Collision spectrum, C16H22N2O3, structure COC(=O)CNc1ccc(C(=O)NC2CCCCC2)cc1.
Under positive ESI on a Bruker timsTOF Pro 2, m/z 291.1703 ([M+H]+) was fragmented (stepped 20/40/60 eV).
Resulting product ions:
(77.0389, 97); (78.0342, 59); (79.0545, 36); (104.0496, 157); (106.0654, 415); (132.0446, 578); (149.0713, 125); (166.0861, 29); (191.0816, 36); (192.0660, 964); (209.0924, 335); (291.1706, 999)
